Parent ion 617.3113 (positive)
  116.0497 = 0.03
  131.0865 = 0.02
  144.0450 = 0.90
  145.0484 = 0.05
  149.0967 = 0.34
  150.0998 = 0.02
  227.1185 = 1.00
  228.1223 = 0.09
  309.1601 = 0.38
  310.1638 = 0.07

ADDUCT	[2M+H]+
FORMULA	C19H20N2O2
PRECURSOR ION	C38H41N4O4+
GROUPS	amide, nitrile, benzene ring, piperidine, furan
SMILES	Cc1cc(C#N)ccc1C(=O)N1CCCCC1c1ccc(C)o1
INSTRUMENT	Bruker timsTOF Pro 2
COLLISION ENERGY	20/40/60 eV combined
CCS	248.4
